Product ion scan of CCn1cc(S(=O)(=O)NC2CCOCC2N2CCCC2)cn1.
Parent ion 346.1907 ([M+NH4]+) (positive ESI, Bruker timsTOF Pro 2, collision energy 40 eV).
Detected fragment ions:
68.013 ... 0.53 (C3H2NO+)
96.045 ... 1.00 (C5H6NO+)
138.055 ... 0.44
166.097 ... 0.03
209.141 ... 0.03
Ion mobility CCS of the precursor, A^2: 183.8
